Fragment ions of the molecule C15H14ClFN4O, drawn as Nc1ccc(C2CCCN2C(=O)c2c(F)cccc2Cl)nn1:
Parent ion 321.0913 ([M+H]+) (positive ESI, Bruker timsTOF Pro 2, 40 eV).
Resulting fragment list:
94.0655 : 2
104.0499 : 3 "C7H6N+"
121.0767 : 6
131.0606 : 14 "C8H7N2+"
133.0637 : 41
136.0873 : 3 "C7H10N3+"
146.0716 : 12 "C8H8N3+"
148.0872 : 100 "C8H10N3+"
156.9853 : 15 "C7H3ClFO+"
Ion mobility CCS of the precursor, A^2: 167.4
